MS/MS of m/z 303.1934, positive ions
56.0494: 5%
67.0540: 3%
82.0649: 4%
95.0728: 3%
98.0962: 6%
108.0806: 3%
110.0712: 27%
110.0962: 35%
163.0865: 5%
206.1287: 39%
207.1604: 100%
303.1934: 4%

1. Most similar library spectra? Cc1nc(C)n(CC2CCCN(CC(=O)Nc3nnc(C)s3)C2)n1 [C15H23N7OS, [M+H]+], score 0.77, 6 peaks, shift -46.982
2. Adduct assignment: [M+H]+
3. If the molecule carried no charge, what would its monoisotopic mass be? 302.1855
4. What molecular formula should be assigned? C15H22N6O
5. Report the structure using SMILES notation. Cc1nnc(CN2CCC(COc3ncccn3)CC2)n1C
6. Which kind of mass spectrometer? Orbitrap ID-X
7. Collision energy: NCE 15/20/60 merged
